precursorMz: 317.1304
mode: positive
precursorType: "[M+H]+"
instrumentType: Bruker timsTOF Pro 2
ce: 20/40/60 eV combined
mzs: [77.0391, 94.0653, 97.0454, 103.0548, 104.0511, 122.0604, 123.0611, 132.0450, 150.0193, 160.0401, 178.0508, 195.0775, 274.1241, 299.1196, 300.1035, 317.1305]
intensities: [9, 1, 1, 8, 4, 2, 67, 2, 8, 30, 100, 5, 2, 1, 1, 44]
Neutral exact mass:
316.1223
Write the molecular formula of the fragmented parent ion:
C17H18FN2O3+
Which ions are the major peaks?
178.0508 C9H8NO3+, 123.0611 C8H8F+, 77.0391 C6H5+
Which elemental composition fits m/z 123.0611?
C8H8F+
Product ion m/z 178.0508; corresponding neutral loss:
C8H10FN
Diagnostic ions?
77.0391 = phenyl
Elemental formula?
C17H17FN2O3
Ring/double-bond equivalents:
10
What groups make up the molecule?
amide; lactam; benzene ring; furan; aryl fluoride
Can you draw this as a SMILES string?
Cc1ccc(CNC(=O)c2coc3c2C(=O)NCCC3)cc1F
